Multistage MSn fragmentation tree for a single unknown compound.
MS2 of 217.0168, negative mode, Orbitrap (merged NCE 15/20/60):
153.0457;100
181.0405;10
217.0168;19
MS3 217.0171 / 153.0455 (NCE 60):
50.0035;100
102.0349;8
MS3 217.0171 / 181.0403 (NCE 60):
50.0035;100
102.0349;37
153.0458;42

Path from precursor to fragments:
C11H6ClN2O-, minus CHClO gives C10H5N2-
C11H6ClN2O-, minus ClH gives C11H5N2O-
Which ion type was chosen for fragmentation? [M-H]-
What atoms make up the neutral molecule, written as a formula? C11H7ClN2O
Class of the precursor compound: Indoles and derivatives / Indoles
Any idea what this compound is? Streptochlorin
Structure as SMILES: Clc1ncoc1-c1c[nH]c2ccccc12
Family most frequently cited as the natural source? Pseudonocardiaceae
